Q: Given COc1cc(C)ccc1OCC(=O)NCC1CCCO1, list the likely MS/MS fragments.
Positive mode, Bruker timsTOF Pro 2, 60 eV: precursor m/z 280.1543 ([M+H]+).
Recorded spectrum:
#mz	I(rel) %	Annotation
77.0398	13	C6H5+
78.0474	13	C6H6+
79.0555	6	C6H7+
84.0577	2	C5H8O+
91.0556	28	C7H7+
94.0424	3	C6H6O+
95.0500	9	C6H7O+
105.0346	4	C7H5O+
106.0420	7	C7H6O+
107.0497	4	C7H7O+
108.0576	6	C7H8O+
123.0448	15	C7H7O2+
123.0811	4	C8H11O+
135.0449	100	C8H7O2+
136.0525	70	C8H8O2+
138.0678	2	C8H10O2+
